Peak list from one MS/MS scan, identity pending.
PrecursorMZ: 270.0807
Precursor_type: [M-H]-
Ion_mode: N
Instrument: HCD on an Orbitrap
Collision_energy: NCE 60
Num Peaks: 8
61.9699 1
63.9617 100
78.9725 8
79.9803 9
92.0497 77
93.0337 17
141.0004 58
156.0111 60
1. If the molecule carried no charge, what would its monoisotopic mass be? 271.0878
2. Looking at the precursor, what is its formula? C12H16NO4S-
3. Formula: C12H17NO4S
4. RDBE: 5
5. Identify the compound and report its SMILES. CC(C)CC(NS(=O)(=O)c1ccccc1)C(=O)O
